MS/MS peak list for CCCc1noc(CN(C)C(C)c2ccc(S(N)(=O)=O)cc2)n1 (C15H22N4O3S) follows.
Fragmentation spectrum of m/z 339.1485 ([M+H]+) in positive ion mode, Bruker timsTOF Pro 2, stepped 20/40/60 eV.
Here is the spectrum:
77.0395 = 12 "C6H5+" / 79.9810 = 5 "H2NO2S+" / 91.0550 = 6 "C7H7+" / 93.0584 = 2 / 93.0708 = 5 / 103.0548 = 26 "C8H7+" / 104.0624 = 15 "C8H8+" / 105.0700 = 8 "C8H9+" / 113.0716 = 4 "C5H9N2O+" / 120.0813 = 56 / 121.0653 = 21 / 156.1136 = 6 "C7H14N3O+" / 167.0165 = 3 "C8H7O2S+" / 184.0432 = 100 "C8H10NO2S+" / 227.0856 = 60 "C10H15N2O2S+"
